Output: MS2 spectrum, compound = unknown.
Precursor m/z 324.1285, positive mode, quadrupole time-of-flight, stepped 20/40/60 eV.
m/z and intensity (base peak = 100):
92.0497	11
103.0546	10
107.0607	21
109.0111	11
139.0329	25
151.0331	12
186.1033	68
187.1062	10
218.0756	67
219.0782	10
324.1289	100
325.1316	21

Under [M+H]+, neutral M equals 324.1285 - 1.0073 = 323.1212 Da.
Considering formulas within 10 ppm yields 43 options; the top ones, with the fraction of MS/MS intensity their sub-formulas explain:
C14H18FN5OS -1.2 ppm, 85%
C17H17N5S +2.3 ppm, 88%
C16H22ClN3S -3.3 ppm, 85%
C14H21N5S2 -8.1 ppm, 85%
C17H17N5S was retained as the molecular formula: +2.3 ppm, RDBE 12, best fragment agreement.
Fragment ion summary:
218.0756 C11H12N3S+, loss of C6H6N2
186.1033 C11H12N3+, loss of C6H6N2S
151.0331 C7H7N2S+, loss of C10H11N3
139.0329 C6H7N2S+, loss of C11H11N3
107.0607 C6H7N2+, loss of C11H11N3S
92.0497 C6H6N+, loss of C11H12N4S
The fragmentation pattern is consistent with CC(Sc1nc(C2CC2)n(-c2ccccc2)n1)c1ncccn1, formula C17H17N5S.
